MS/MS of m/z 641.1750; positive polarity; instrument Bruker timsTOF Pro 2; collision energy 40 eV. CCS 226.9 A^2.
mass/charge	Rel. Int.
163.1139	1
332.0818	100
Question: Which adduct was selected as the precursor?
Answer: [2M+Na]+
Question: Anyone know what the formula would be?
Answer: C14H13F2N3O3
Question: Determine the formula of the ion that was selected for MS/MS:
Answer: C28H26F4N6NaO6+
